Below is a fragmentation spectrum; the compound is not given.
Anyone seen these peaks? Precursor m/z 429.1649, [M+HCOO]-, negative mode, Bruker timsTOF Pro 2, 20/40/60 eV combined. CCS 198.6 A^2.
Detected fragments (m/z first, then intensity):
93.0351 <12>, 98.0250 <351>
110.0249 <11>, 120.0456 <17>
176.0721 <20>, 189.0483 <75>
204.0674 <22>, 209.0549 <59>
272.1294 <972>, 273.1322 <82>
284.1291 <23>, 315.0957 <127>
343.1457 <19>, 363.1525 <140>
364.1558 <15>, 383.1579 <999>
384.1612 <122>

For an [M+HCOO]- ion, the uncharged species has mass 429.1649 - 44.9982 = 384.1667 Da.
94 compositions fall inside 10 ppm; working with C19H23F3N2O3 (+1.6 ppm; RDBE 8).
Working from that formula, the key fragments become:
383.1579 C19H22F3N2O3-, loss of formic acid from the adduct (CH2O2)
363.1525 C19H21F2N2O3-, loss of CH3FO2
315.0957 C14H14F3N2O3-, loss of C6H10O2
272.1294 C16H18NO3-, loss of C4H6F3NO2
98.0250 C4H4NO2-, loss of C16H20F3NO3
Bond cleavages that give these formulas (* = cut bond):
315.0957 *Oc1ccccc1CNC(=O)C1CC(=O)N(CC(F)(F)F)C1
272.1294 *C(=O)CC(*)C(=O)NCc1ccccc1OC1CCCC1
On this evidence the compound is N-{[2-(cyclopentyloxy)phenyl]methyl}-5-oxo-1-(2,2,2-trifluoroethyl)pyrrolidine-3-carboxamide (C19H23F3N2O3), SMILES O=C(NCc1ccccc1OC1CCCC1)C1CC(=O)N(CC(F)(F)F)C1.
